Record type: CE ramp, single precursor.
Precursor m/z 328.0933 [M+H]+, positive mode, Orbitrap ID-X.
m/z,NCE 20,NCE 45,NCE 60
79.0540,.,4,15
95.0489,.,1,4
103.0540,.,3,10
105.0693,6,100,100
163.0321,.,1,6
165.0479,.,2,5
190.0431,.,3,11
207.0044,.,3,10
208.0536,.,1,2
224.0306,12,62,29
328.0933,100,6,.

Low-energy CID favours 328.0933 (C17H18N3S2+), whereas high-energy CID favours 105.0693 (C8H9+).
{"formula": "C17H17N3S2", "smiles": "Nc1nc(SCCc2ccccc2)nc2sc3c(c12)CCC3"}
